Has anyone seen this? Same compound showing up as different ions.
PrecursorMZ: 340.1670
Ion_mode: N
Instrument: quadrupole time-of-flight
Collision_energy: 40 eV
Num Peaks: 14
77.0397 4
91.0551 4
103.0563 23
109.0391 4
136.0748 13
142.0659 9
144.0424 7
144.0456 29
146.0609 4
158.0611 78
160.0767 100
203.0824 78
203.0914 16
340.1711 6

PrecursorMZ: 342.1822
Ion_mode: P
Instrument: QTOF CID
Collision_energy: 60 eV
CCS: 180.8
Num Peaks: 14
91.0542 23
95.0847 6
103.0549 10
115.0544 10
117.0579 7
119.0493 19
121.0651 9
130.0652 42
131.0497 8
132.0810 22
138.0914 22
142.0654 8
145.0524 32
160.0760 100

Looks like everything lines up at 341.1743 from 340.1670 as [M-H]-; 341.1749 from 342.1822 as [M+H]+ neutral.
{"formula": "C19H23N3O3", "fragments": "from the [M+H]+ precursor, 160.0760 C10H10NO+, 145.0524 C9H7NO+, 132.0810 C9H10N+, 130.0652 C9H8N+, 91.0542 C7H7+", "smiles": "O=C1CC2(NC(=O)CN3CCc4ccccc4C3=O)CCCCC2N1"}
